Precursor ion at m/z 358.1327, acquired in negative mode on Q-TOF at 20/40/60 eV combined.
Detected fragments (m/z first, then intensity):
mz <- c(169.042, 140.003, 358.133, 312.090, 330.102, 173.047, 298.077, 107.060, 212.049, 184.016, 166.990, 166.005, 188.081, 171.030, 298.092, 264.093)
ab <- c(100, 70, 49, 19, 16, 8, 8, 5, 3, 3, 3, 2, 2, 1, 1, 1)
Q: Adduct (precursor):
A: [M-H]-
Q: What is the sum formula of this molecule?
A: C19H22ClN3O2
Q: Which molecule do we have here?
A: 2-(3-chloro-2-ethoxyphenyl)-N-(2-methyl-5,6,7,8-tetrahydroquinazolin-5-yl)acetamide
Q: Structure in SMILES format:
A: CCOc1c(Cl)cccc1CC(=O)NC1CCCc2nc(C)ncc21
